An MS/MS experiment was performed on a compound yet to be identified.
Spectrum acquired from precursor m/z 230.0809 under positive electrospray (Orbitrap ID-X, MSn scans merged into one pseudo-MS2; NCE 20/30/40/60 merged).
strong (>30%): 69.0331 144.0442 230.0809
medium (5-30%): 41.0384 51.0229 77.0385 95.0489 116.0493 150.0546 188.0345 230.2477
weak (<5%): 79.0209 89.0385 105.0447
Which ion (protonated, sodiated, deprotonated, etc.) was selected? [M+H]+. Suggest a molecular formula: C13H11NO3. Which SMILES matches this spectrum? O=C(O)c1c(-c2ccccc2)noc1C1CC1.
